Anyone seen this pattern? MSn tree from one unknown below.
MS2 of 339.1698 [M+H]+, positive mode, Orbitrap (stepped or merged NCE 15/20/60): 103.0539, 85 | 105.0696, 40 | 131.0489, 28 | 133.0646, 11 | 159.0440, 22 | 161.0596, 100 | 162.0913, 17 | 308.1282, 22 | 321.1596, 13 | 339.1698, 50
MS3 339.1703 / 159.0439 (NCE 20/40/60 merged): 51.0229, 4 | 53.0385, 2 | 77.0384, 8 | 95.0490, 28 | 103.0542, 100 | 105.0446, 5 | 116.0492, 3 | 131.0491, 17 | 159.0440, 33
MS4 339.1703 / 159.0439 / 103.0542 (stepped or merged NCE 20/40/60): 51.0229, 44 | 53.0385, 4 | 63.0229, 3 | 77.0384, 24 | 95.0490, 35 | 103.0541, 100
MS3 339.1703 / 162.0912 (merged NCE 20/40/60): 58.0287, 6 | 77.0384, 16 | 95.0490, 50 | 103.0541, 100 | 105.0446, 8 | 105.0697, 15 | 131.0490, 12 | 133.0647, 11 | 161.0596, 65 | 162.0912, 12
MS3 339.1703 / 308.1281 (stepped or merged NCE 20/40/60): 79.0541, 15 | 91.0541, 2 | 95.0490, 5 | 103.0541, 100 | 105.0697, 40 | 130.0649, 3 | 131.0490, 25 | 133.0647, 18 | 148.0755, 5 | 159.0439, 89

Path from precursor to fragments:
C20H23N2O3+, minus C10H16N2O gives C10H7O2+, minus C2O2 gives C8H7+
C20H23N2O3+, minus C10H11NO2 gives C10H12NO+
C20H23N2O3+, minus CH5N gives C19H18NO3+
Molecular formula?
C20H22N2O3
Candidate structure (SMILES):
CNC(=O)c1cccc(CCNC(=O)c2cccc3c2CCOC3)c1
Title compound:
N-{2-[3-(methylcarbamoyl)phenyl]ethyl}-3,4-dihydro-1H-2-benzopyran-5-carboxamide
